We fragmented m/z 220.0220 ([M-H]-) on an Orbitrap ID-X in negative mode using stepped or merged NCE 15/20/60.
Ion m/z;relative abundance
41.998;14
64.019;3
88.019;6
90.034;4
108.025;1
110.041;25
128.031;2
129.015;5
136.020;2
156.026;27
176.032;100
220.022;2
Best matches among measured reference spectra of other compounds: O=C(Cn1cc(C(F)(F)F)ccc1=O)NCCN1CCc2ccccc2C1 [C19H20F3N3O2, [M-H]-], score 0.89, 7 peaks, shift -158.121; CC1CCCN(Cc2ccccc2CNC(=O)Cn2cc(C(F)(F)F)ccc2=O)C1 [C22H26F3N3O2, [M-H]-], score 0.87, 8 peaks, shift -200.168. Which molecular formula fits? C8H6F3NO3. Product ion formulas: 176.032 C7H5F3NO-; 156.026 C7H4F2NO-; 41.998 CNO-. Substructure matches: carboxylic acid, pyridine, trifluoromethyl. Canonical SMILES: c1cc(C(F)(F)F)cn(CC(=O)O)c1=O.
